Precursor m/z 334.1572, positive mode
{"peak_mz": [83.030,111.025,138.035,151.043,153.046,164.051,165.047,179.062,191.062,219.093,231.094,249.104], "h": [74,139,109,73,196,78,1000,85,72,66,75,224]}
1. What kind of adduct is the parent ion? [M+H]+
2. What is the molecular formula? C17H20FN3O3
3. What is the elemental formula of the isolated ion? C17H21FN3O3+
4. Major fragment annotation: 249.104 C13H14FN2O2+; 165.047 C8H6FN2O+; 153.046 C7H6FN2O+
5. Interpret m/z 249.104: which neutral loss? C4H7NO
6. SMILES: O=C(NC1CC1)C(O)C1CCN(c2nc3cc(F)ccc3o2)CC1
7. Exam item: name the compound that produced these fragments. N-cyclopropyl-2-[1-(5-fluoro-1,3-benzoxazol-2-yl)piperidin-4-yl]-2-hydroxyacetamide
8. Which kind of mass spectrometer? Bruker timsTOF Pro 2
9. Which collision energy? 60 eV
10. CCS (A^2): 177.0
